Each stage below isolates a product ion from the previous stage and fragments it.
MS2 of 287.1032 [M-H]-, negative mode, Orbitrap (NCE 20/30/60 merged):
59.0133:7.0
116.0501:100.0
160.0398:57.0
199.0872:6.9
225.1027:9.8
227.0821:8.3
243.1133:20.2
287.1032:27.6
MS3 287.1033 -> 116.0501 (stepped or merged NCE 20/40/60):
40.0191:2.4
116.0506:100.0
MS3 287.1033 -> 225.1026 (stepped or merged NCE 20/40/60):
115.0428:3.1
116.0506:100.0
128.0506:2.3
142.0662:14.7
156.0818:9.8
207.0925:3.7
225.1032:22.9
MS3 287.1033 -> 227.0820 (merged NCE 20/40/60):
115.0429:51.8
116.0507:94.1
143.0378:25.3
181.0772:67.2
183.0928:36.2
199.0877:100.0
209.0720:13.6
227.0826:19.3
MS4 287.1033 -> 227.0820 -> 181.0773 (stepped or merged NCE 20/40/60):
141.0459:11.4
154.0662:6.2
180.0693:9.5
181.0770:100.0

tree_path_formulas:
C15H15N2O4- -(C7H9NO4)-> C8H6N-
C15H15N2O4- -(CH2O3)-> C14H13N2O-
C15H15N2O4- -(C2H4O2)-> C13H11N2O2- -(CH2O2)-> C12H9N2-
Neutral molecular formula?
C15H16N2O4
Structure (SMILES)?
O=C(O)CC1CN(C(=O)c2cc3ccccc3[nH]2)CCO1
